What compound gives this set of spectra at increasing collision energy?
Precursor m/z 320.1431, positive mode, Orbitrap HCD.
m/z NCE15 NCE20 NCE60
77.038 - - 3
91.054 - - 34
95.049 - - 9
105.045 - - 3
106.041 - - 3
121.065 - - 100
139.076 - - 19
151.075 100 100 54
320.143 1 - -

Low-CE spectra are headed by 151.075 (C9H11O2+); high-CE spectra are headed by 121.065 (C8H9O+).
What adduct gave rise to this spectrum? [M+H]+
Assigned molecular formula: C16H21N3O2S
Best-matching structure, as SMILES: COc1ccc(CNCCCSc2ncccn2)c(OC)c1
